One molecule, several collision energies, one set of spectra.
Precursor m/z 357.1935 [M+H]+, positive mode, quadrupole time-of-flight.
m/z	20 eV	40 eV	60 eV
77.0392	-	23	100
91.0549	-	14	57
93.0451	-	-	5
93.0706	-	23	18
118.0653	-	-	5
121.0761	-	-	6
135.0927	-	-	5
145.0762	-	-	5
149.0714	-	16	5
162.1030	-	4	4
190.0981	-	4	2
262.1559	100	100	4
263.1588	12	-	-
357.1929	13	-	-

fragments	262.1559 C14H20N3O2+; 149.0714 C8H9N2O+
formula	C19H24N4O3
smiles	CCc1nnc(C)cc1C(=O)N1CC(OC)CC1COc1cccnc1
